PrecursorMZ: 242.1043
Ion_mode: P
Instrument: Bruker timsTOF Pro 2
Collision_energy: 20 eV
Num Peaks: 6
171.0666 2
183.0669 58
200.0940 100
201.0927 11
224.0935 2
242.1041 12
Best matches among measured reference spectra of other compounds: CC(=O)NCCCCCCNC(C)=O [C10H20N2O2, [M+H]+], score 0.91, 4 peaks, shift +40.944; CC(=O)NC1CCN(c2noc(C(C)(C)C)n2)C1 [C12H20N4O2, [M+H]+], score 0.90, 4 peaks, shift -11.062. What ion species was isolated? [M+H]+. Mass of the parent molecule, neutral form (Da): 241.0964. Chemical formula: C12H11N5O. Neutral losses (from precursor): C2H2O (ketene) to 200.0940. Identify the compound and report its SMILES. CC(=O)NCc1nc2c3ccccc3ncn2n1.
